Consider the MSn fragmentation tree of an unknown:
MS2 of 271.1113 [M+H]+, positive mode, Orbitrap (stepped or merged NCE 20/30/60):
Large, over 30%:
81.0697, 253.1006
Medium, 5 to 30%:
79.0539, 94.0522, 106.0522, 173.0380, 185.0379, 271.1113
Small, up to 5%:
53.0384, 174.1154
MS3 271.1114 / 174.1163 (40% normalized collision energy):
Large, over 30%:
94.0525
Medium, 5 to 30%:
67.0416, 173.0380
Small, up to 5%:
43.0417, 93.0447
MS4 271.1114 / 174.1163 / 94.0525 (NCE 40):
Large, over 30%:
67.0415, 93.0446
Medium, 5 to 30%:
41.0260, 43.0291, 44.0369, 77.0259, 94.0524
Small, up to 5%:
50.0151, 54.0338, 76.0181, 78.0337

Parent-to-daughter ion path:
C12H19N2O3S+, minus CH5O3S gives C11H14N2+, minus C6H8 gives C5H6N2+
Identify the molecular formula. C12H18N2O3S. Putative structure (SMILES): CS(=O)(=O)c1ccc(NCC2(O)CCCC2)nc1.
